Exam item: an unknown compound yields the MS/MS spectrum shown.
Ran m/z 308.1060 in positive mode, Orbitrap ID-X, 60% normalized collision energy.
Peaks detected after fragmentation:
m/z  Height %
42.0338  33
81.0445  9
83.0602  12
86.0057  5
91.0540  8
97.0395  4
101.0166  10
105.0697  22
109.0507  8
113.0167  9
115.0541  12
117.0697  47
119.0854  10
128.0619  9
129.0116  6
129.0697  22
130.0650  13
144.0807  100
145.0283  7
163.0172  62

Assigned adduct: [M+H]+. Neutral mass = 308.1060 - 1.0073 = 307.0987 Da.
Formula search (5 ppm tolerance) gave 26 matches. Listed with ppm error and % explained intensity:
C14H17N3O3S -1.1 ppm, 98%
C12H11F2N7O -1.9 ppm, 91%
C8H18N7O2PS +2.3 ppm, 85%
Peak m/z 101.0166 is consistent with C3H5N2S+, a subformula of C14H17N3O3S but not of C12H11F2N7O.
Fragment-based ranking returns C14H17N3O3S; error = -1.1 ppm, RDBE = 8.
Formulas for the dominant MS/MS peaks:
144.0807 C10H10N+, loss of C4H8N2O3S
129.0697 C10H9+, loss of C4H9N3O3S
117.0697 C9H9+, loss of C5H9N3O3S
105.0697 C8H9+, loss of C6H9N3O3S
42.0338 C2H4N+, loss of C12H14N2O3S
With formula C14H17N3O3S, the structure that explains the spectrum is Cn1cnc(S(=O)(=O)NCC2Cc3ccccc3CO2)c1.
